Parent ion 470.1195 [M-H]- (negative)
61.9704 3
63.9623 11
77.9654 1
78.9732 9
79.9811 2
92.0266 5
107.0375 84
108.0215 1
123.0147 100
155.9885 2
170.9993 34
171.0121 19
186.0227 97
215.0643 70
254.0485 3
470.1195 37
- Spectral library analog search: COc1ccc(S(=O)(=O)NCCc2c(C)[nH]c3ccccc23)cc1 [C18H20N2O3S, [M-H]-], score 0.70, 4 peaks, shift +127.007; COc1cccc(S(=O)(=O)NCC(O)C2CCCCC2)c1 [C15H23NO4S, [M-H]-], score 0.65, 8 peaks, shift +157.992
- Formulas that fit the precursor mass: C14H31ClNO12P (-1.0 ppm), C21H27FNO6PS (-2.8 ppm), C18H23ClF5N5S (-3.2 ppm), C23H25N3O4S2 (-4.0 ppm), C25H23ClFNO5 (+4.0 ppm); 165 CHNOPSFCl formulas within 5 ppm
- Predicted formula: C23H25N3O4S2
- Inferred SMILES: COc1ccc(S(=O)(=O)NCCCC(=O)Nc2ccc(Sc3ccc(N)cc3)cc2)cc1
- Putative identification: BI-6C9
- Instrument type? Orbitrap ID-X, MSn scans merged into one pseudo-MS2
- CE: merged NCE 20/30/40/60
